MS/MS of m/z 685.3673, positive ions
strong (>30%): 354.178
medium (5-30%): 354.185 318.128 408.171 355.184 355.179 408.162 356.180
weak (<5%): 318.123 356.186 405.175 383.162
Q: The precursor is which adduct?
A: [2M+Na]+
Q: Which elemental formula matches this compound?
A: C18H25N3O3
Q: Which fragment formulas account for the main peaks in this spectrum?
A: 354.178 C18H25N3NaO3+
Q: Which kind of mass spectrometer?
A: Bruker timsTOF Pro 2
Q: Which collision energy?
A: 20 eV
Q: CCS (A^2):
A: 250.8
